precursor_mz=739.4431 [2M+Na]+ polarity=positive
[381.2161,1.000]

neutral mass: 358.2256
formula: C21H30N2O3
smiles: Cc1ccc(CCC2CCN(C(=O)CN3CCCC3C(=O)O)CC2)cc1
instrument: Bruker timsTOF Pro 2
collision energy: 40 eV
ccs: 285.8
